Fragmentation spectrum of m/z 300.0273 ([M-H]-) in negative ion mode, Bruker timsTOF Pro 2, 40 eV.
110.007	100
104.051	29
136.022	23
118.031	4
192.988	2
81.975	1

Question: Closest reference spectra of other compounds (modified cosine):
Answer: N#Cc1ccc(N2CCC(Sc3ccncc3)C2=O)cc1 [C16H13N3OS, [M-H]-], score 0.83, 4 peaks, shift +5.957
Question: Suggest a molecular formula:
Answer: C14H11N3OS2
Question: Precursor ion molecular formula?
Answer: C14H10N3OS2-
Question: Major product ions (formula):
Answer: 136.022 C7H6NS-, 110.007 C5H4NS-
Question: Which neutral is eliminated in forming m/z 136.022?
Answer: C7H4N2OS
Question: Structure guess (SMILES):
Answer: N#Cc1ccsc1N1CCC(Sc2ccncc2)C1=O
